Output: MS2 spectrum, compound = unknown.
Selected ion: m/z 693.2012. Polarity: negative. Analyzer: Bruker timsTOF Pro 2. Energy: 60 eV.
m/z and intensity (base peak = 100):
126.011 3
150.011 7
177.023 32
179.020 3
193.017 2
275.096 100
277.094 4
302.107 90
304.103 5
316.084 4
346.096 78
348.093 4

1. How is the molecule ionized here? [2M-H]-
2. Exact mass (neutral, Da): 347.1037
3. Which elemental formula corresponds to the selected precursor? C34H35Cl2N6O6-
4. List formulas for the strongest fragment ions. 346.096 C17H17ClN3O3-, 302.107 C16H17ClN3O-, 177.023 C9H6ClN2-
5. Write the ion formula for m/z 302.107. C16H17ClN3O-
6. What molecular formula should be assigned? C17H18ClN3O3
7. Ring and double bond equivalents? 10
8. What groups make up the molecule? carboxylic acid, amide, benzene ring, pyrrolidine, pyrazole, aryl chloride
9. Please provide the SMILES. CC1CN(C(=O)c2cnn(-c3ccccc3Cl)c2)CC1(C)C(=O)O
